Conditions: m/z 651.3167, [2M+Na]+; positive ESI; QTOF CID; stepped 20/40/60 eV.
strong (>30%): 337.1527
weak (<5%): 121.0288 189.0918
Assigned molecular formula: C18H22N2O3. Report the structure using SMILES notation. Cc1cc(CN(C)C(=O)c2ccc(OC3CCCC3)cc2)no1.
